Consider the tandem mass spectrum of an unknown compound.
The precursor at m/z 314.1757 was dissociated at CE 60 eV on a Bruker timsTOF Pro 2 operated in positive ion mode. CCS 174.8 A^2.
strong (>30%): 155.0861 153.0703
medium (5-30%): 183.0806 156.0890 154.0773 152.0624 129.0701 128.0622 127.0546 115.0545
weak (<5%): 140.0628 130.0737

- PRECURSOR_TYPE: [M+H]+
- Chemical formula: C19H23NO3
- Give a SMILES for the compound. Cc1ccc2c(C(=O)N3CCC(O)(CO)CC3)c(C)ccc2c1
